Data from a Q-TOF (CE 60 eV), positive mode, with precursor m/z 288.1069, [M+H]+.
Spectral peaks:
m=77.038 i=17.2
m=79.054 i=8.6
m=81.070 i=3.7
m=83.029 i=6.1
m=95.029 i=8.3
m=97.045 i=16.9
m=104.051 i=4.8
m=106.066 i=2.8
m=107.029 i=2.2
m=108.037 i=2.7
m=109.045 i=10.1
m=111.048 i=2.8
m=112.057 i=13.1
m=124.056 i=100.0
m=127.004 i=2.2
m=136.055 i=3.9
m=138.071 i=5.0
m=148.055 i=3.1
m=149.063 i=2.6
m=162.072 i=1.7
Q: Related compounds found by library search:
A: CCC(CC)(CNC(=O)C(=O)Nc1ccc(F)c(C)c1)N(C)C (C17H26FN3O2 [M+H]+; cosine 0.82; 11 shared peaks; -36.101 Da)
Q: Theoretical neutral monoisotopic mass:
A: 287.0991
Q: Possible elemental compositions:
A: C11H12F3N5O (+0.8 ppm), C13H18FNO3S (+1.7 ppm), C12H17NO7 (-3.1 ppm), C8H22ClN5S2 (-3.1 ppm), C10H17ClF3N3O (-5.6 ppm); 27 CHNOPSFCl formulas within 10 ppm
Q: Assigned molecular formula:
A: C13H18FNO3S
Q: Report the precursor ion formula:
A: C13H19FNO3S+
Q: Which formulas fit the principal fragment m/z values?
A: 124.056 C7H7FN+, 112.057 C6H7FN+, 109.045 C7H6F+, 97.045 C6H6F+, 77.038 C6H5+
Q: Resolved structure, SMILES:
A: Cc1cc(F)ccc1NS(=O)(=O)CC1CCCCO1
